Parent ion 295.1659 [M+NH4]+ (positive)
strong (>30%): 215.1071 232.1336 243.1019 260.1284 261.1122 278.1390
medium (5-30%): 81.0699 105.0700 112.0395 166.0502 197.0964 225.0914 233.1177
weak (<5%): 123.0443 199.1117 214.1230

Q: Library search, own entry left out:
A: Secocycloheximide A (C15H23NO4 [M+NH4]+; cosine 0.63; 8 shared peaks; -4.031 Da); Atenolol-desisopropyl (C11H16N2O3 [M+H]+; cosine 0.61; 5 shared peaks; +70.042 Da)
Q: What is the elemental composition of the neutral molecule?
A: C15H19NO4
Q: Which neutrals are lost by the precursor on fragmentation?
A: H3N (ammonia from the adduct) to 278.1390
Q: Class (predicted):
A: Prenol lipids / Terpene lactones
Q: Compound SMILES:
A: CC(=CC(=O)CC12C(=O)OC3(C)CCC1CC32)C(N)=O
Q: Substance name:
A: Pinthunamide
Q: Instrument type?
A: Orbitrap ID-X
Q: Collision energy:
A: 20% (normalized)
